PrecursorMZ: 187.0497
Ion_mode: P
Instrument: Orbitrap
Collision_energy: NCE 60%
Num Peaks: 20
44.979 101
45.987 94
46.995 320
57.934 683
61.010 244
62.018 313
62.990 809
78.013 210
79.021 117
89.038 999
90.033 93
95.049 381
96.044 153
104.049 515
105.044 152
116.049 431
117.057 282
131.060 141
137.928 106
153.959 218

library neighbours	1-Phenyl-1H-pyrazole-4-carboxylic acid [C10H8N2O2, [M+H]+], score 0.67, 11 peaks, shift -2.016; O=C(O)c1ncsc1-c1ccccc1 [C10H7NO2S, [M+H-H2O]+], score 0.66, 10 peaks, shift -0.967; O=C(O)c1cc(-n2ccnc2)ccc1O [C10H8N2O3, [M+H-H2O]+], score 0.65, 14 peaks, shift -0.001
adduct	[M+H-H2O]+
formula	C10H8N2O3
rdbe	8
smiles	O=C(O)c1cccc(-n2cc[nH]c2=O)c1
